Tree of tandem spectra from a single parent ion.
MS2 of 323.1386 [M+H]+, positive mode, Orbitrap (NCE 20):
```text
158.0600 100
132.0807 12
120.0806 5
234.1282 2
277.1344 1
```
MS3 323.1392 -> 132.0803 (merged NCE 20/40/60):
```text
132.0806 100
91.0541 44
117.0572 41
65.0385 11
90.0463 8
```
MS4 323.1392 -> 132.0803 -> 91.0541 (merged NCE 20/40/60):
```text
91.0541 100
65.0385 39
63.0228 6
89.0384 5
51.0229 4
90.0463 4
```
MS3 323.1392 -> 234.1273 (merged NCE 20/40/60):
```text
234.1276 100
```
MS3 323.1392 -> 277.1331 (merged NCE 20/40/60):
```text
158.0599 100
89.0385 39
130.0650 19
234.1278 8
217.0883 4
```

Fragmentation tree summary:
C19H19N2O3+ -(C10H9NO3)-> C9H10N+ -(C2H3N)-> C7H7+
C19H19N2O3+ -(CH2O2)-> C18H17N2O+
Candidate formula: C19H18N2O3
What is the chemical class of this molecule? Organic acids and derivatives > Carboxylic acids and derivatives
Identify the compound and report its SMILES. Cn1c(C(=O)NC(Cc2ccccc2)C(=O)O)cc2ccccc21
Which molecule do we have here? EiM08-36801
